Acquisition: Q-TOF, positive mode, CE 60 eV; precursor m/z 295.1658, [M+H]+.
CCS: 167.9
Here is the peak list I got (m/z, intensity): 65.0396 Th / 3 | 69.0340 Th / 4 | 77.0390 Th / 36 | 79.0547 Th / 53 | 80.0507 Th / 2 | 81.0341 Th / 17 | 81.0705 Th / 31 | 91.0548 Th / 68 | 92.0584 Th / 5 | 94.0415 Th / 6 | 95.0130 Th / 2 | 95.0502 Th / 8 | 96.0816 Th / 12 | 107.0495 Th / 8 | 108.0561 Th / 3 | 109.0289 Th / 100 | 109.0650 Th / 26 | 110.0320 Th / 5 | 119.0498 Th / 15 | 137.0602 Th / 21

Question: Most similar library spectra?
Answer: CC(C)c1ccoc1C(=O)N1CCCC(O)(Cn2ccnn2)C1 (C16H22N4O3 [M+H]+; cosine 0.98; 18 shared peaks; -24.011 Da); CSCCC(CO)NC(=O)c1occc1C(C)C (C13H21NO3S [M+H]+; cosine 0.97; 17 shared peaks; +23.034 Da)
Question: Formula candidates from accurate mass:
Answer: C8H22N8O2S (-0.4 ppm), C15H22N2O4 (+1.9 ppm), C13H24F2N2OS (+2.7 ppm), C12H26N2O4S (-9.5 ppm); 21 CHNOPSFCl formulas within 10 ppm
Question: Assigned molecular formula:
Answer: C15H22N2O4
Question: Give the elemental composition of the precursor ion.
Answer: C15H23N2O4+
Question: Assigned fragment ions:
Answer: 109.0289 C6H5O2+, 91.0548 C7H7+, 79.0547 C6H7+
Question: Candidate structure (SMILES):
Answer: CC(C)c1ccoc1C(=O)N1CCCC(O)(CC(N)=O)C1
Question: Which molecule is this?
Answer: 2-{3-hydroxy-1-[3-(propan-2-yl)furan-2-carbonyl]piperidin-3-yl}acetamide
